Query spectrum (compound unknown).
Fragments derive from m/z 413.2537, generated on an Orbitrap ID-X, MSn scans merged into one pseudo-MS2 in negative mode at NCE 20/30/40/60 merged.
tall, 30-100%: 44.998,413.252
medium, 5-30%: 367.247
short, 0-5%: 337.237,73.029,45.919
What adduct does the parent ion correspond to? [M+HCOO]-. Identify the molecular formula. C21H36O5. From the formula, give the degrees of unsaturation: 4. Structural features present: alcohol, steroid-type tetracycle. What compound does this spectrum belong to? Cortol. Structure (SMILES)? OC1(C(O)CO)CCC2C3CCC4CC(O)CCC4(C)C3C(O)CC21C.
